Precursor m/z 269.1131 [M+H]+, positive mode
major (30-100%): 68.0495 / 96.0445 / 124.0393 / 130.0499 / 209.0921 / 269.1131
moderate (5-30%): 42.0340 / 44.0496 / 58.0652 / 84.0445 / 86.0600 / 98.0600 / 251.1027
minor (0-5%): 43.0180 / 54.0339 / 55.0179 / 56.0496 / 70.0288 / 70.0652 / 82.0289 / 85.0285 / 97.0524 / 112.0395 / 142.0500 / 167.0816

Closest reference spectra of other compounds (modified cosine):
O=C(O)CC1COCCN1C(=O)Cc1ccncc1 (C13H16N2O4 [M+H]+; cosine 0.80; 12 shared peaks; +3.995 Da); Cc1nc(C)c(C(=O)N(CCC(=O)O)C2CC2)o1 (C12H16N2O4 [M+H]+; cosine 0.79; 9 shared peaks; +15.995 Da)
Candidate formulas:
C12H16N2O5 (-0.4 ppm), C18H14F2 (-2.0 ppm), C12H22ClFOS (-2.1 ppm), C7H17ClN6O3 (+2.8 ppm), C13H17FN2OS (+4.7 ppm); 11 CHNOPSFCl formulas within 5 ppm
Based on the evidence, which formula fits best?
C12H16N2O5
What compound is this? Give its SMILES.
Cc1nc(C)c(C(=O)N2CCOCC2CC(=O)O)o1
Instrument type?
Orbitrap ID-X
Collision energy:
merged NCE 20/30/60
